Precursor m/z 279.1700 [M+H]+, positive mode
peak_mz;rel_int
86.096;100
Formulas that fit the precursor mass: C15H22N2O3 (-1.1 ppm), C9H23N6O2P (+2.6 ppm), C8H19FN8O2 (+4.4 ppm); 6 CHNOPSFCl formulas within 5 ppm. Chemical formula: C15H22N2O3. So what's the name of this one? Tolycaine. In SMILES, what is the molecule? CCN(CC)CC(=O)Nc1c(C)cccc1C(=O)OC. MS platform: Orbitrap ID-X. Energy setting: 30% (normalized).
